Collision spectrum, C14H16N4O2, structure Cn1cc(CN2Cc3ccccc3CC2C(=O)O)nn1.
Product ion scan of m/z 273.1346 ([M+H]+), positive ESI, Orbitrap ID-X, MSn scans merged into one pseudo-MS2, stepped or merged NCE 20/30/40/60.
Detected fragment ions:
42.0338: 45%; 68.0493: 75%; 95.0491: 12%; 103.0542: 12%; 130.0651: 44%; 132.0807: 32%; 170.0965: 15%; 178.0863: 14%; 199.1230: 9%; 227.1292: 100%; 273.1346: 24%
